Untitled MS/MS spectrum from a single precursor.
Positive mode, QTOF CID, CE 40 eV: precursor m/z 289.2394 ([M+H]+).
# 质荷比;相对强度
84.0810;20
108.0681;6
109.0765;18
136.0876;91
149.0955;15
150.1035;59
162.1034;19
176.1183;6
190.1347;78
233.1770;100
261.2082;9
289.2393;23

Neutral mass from [M+H]+: 289.2394 - 1.0073 = 288.2321 Da.
Searched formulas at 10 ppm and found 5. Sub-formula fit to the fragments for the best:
C14H29FN4O -1.4 ppm, 7%
C17H28N4 +2.5 ppm, 100%
C16H33ClN2 -3.8 ppm, 5%
C16H32O4 +7.2 ppm, 26%
C14H32N4S -9.2 ppm, 5%
No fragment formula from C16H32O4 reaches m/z 84.0810, yet C17H28N4 explains it as C5H10N+.
Result: C17H28N4 explains the most MS/MS signal at +2.5 ppm, RDBE 6.
What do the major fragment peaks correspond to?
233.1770 C13H21N4+, loss of C4H8
190.1347 C11H16N3+, loss of C6H13N
162.1034 C9H12N3+, loss of C8H17N
150.1035 C8H12N3+, loss of C9H17N
136.0876 C7H10N3+, loss of C10H19N
109.0765 C6H9N2+, loss of C11H20N2
84.0810 C5H10N+, loss of C12H19N3; tetrahydropyridinium (piperidine type)
Substructure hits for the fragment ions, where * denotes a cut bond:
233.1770 *CC(*)NC1CCN(c2cc(C)nc(C)n2)CC1
190.1347 *C1CCN(c2cc(C)nc(C)n2)CC1
109.0765 *c1cc(C)nc(C)n1
The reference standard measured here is N-(2,2-dimethylcyclobutyl)-1-(2,6-dimethylpyrimidin-4-yl)piperidin-4-amine, C17H28N4, Cc1cc(N2CCC(NC3CCC3(C)C)CC2)nc(C)n1.
